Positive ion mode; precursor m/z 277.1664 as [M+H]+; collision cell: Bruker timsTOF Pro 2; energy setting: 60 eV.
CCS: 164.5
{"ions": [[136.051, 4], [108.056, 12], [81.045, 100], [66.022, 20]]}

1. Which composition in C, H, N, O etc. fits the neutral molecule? C14H20N4O2
2. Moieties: amide; morpholine
3. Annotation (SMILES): CNc1cnc(C(=O)N2CCOC3(CCCC3)C2)cn1
